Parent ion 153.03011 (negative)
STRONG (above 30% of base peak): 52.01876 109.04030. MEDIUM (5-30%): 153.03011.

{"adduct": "[M-H]-", "candidate_formulas": "C4H8F2N2S (-1.6 ppm), C6H6N2O3 (-3.0 ppm)", "formula": "C6H6N2O3", "precursor_ion": "C6H5N2O3-", "fragments": "109.04030 C5H5N2O-", "rdbe": "5", "smiles": "Cn1nc(C(=O)O)ccc1=O", "instrument": "Orbitrap ID-X", "collision_energy": "15% (normalized)"}
